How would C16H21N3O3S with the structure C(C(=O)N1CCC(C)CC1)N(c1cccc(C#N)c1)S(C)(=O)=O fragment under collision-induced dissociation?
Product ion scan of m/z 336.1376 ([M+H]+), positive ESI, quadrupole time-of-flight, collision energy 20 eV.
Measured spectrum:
[336.1385, 93]|[257.1530, 100]|[209.0378, 7]|[206.0850, 15]|[139.0998, 28]|[131.0610, 57]|[126.0919, 8]|[111.1047, 14]
Collision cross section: 176.5
